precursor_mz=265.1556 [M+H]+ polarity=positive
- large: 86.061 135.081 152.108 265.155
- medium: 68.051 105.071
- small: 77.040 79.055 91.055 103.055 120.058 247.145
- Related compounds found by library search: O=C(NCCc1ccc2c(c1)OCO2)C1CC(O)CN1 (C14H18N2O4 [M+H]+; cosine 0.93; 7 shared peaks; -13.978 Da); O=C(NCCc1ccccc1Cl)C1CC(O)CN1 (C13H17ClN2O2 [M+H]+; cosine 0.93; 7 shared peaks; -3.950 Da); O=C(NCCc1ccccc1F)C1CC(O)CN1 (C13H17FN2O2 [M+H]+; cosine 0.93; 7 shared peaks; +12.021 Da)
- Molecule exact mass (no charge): 264.1474
- Molecular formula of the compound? C14H20N2O3
- Can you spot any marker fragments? 77.040 = phenyl
- functional_groups: amide, alcohol, methoxy, secondary amine, benzene ring, pyrrolidine
- Tentative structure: C(CNC(=O)C1CC(O)CN1)c1cccc(OC)c1
- MS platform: Bruker timsTOF Pro 2
- Collision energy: stepped 20/40/60 eV
